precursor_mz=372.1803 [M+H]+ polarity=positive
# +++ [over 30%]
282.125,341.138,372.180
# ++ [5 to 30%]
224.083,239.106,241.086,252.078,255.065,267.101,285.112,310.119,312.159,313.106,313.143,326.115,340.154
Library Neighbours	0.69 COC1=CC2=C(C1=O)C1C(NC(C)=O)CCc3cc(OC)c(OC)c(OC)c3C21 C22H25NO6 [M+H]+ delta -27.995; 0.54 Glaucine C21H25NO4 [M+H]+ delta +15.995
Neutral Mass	371.1733
Formula	C21H25NO5
Fragments	341.138 C20H21O5+; 313.143 C19H21O4+; 310.119 C19H18O4+; 282.125 C18H18O3+; 267.101 C17H15O3+
Class	Hydrocarbon derivatives / Tropones
Smiles	CNC1CCc2cc(OC)c(OC)c(OC)c2-c2ccc(OC)c(=O)cc21
Name	Demecolcine
Main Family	Colchicaceae
Instrument	Orbitrap ID-X
Collision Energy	NCE 20/30/60 merged
